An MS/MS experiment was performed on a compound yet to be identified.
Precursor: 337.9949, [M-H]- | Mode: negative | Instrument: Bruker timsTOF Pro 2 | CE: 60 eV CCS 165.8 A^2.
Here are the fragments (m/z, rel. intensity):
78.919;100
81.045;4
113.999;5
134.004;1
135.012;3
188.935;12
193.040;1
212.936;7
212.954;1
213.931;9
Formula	C13H11BrFN3O2
Smiles	Cn1nccc1C(=O)NC1COc2cc(F)c(Br)cc21
Name	N-(5-bromo-6-fluoro-2,3-dihydro-1-benzofuran-3-yl)-1-methyl-1H-pyrazole-5-carboxamide
